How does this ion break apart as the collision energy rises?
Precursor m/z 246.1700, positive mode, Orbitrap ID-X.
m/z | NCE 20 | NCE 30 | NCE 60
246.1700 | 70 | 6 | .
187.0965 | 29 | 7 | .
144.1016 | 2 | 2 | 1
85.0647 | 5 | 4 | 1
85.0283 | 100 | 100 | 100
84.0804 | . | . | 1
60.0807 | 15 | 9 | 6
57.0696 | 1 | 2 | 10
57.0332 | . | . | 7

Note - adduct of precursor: [M]+. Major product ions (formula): 187.0965 C9H15O4+; 85.0283 C4H5O2+; 60.0807 C3H10N+. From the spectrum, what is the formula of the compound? C12H24NO4+. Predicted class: Organonitrogen compounds / Quaternary ammonium salts. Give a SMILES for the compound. CC(C)CC(=O)OC(CC(=O)O)C[N+](C)(C)C. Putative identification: isovaleryl-l-carnitine.
